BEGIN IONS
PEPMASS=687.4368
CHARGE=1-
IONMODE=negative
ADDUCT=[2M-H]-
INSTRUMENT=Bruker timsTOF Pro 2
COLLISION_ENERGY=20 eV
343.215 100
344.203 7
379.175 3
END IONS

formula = C19H28N4O2
